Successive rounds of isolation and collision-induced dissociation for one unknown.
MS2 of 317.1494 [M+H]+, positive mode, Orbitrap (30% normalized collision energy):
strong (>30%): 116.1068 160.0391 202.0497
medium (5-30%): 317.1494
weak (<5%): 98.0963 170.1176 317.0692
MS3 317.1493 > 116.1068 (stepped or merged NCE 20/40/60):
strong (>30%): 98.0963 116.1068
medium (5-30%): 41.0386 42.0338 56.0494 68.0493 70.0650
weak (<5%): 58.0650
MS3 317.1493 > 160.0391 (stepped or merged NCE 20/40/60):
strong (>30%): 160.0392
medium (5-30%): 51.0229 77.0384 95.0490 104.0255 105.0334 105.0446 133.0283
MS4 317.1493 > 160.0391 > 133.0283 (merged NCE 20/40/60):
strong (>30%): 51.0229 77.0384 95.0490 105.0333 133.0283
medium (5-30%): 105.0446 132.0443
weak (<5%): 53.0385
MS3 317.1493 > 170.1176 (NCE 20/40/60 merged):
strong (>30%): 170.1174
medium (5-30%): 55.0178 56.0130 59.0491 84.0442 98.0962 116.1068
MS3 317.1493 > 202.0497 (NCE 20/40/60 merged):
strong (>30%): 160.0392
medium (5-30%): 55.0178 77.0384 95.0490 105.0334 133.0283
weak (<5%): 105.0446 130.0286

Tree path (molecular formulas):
C17H21N2O4+ -(C11H7NO3)-> C6H14NO+
C17H21N2O4+ -(C8H15NO2)-> C9H6NO2+ -(CHN)-> C8H5O2+
C17H21N2O4+ -(C8H5NO2)-> C9H16NO2+
C17H21N2O4+ -(C6H13NO)-> C11H8NO3+
formula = C17H20N2O4
smiles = CC1CN(C(=O)CCN2C(=O)c3ccccc3C2=O)CC(C)O1
